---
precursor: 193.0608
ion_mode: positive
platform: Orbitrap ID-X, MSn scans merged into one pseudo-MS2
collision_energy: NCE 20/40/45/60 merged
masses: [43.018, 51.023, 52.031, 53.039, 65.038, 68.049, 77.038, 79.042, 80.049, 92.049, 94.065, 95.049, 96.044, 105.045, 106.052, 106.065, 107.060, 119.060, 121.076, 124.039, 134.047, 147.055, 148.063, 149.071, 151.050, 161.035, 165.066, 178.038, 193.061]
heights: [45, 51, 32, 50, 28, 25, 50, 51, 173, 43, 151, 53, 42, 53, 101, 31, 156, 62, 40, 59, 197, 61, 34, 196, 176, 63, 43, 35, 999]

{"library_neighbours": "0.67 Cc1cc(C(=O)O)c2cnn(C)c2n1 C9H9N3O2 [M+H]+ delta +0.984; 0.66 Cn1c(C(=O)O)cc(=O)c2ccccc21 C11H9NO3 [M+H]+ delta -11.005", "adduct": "[M+H]+", "neutral_mass": "192.0535", "formula": "C9H8N2O3", "neutral_losses": "CO2 (carbon dioxide) to 149.071; CH2O2 (formic acid (or H2O + CO)) to 147.055", "smiles": "Cn1c(=O)[nH]c2ccc(C(=O)O)cc21"}
